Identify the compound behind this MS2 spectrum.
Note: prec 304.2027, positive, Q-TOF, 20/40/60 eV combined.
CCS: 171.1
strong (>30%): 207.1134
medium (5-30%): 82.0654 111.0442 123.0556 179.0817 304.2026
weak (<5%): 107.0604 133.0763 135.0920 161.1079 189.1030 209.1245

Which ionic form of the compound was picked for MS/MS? [M+H]+
Which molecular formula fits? C17H25N3O2
Groups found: amide, imidazole
Proposed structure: C1CCOC(c2nccn2CC)C1C(=O)N1CC=C(C)CC1
